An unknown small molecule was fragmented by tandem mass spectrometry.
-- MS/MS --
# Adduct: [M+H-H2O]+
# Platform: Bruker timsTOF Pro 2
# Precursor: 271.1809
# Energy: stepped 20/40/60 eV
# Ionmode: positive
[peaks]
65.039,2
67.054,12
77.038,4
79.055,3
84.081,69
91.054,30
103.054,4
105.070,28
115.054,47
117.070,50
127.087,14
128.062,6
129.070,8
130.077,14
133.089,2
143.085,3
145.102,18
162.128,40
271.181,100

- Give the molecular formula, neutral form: C17H24N2O2
- Structure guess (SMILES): Cc1ccccc1C1(CNC(=O)NCC2(O)CCC2)CC1
